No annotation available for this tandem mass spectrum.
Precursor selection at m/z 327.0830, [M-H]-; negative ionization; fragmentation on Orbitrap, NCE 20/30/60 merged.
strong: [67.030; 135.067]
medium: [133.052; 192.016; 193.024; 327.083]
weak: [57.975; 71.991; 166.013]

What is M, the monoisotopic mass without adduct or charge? 328.0906. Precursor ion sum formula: C15H12FN6S-. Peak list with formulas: 67.030 C3H3N2-. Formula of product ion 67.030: C3H3N2-. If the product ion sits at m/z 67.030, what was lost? C12H9FN4S. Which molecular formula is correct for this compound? C15H13FN6S. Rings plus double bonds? 12. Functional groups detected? benzene ring, imidazole, aryl fluoride. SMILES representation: Fc1ccc(-c2cn3nc(NCCn4ccnc4)sc3n2)cc1.
